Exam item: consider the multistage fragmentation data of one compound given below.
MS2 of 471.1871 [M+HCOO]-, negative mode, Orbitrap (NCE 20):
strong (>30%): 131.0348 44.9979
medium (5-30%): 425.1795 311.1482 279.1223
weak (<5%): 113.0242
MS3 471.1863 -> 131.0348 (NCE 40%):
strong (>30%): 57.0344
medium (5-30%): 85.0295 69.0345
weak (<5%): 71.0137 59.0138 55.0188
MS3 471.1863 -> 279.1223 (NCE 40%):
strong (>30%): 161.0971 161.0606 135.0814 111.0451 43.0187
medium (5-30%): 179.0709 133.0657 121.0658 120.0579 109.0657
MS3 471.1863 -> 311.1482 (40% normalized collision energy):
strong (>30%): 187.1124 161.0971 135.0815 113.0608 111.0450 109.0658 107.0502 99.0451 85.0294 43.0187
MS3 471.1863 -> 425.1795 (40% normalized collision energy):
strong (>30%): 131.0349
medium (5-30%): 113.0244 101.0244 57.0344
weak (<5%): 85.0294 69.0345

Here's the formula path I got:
C22H31O11- -(C17H24O7)-> C5H7O4-
C22H31O11- -(C7H12O6)-> C15H19O5-
C22H31O11- -(C6H8O5)-> C16H23O6-
C22H31O11- -(CH2O2)-> C21H29O9-
FORMULA	C21H30O9
SMILES	C=C(C(=O)OC1CC2(C)C(O)CCC(C=O)C2C(O)C1C(=C)C(=O)OC)C(O)CO
